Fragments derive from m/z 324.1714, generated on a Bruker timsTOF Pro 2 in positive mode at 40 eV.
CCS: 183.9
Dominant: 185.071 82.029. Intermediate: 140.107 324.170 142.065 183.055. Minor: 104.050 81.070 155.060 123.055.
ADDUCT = [M+H]+
NEUTRAL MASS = 323.1634
FRAGMENTS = 185.071 C11H9N2O+; 183.055 C11H7N2O+; 140.107 C8H14NO+; 104.050 C7H6N+; 82.029 C4H4NO+; 81.070 C6H9+
FORMULA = C19H21N3O2
RDBE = 11
GROUPS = amide; benzene ring; morpholine; pyrimidine
SMILES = O=C(c1cnc(-c2ccccc2)nc1)N1CCOC2(CCCC2)C1
